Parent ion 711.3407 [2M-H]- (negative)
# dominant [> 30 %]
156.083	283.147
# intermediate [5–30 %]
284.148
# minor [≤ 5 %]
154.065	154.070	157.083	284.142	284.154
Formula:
C20H24N2O4
Which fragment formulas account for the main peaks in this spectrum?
283.147 C17H19N2O2-; 156.083 C11H10N-
What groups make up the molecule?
carboxylic acid, amide, benzene ring
Structure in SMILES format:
C1(N(CCC(=O)O)C(=O)c2ccc(-c3ccccc3)n2C)CCOCC1
Which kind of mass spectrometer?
Bruker timsTOF Pro 2
Energy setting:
60 eV
Collision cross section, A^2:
268.3
